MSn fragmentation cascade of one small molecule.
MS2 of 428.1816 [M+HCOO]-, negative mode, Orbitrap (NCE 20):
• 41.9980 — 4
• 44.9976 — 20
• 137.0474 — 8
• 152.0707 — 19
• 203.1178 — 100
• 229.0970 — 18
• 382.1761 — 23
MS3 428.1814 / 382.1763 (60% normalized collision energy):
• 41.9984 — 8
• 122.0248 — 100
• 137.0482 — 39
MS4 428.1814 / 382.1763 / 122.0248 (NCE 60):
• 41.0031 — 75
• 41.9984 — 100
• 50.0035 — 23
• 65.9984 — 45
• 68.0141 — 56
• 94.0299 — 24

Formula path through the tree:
C22H26N3O6-, minus CH2O2 gives C21H24N3O4-, minus C15H20N2O2 gives C6H4NO2-
Which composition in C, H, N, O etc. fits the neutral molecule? C21H25N3O4. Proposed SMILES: COc1ccc(NC(=O)NCC2CC(=O)N(c3ccc(C)cc3)C2)cc1OC.
